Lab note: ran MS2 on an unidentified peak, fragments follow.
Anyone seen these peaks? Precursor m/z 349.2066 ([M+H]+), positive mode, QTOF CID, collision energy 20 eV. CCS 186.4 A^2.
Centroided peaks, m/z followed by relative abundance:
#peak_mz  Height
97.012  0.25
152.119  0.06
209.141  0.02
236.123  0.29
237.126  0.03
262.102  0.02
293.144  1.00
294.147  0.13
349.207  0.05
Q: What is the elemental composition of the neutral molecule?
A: C18H28N4OS
Q: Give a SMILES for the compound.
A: CN(Cc1cccs1)C(=O)Nc1cc(C(C)(C)C)nn1C(C)(C)C
Q: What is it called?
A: 1-(1,3-di-tert-butyl-1H-pyrazol-5-yl)-3-methyl-3-[(thiophen-2-yl)methyl]urea
